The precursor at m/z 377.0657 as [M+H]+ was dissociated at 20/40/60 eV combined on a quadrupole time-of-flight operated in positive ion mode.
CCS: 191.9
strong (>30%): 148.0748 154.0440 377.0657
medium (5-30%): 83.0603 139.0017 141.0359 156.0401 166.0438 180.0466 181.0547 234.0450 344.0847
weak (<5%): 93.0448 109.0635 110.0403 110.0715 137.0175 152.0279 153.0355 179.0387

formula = C15H13FN6OS2
fragments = 152.0279 C6H6N3S+; 110.0403 C6H5FN+; 93.0448 C5H5N2+
smiles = Cc1cc(N)nc(SCc2nnc(C(=O)Nc3ccc(F)cc3)s2)n1
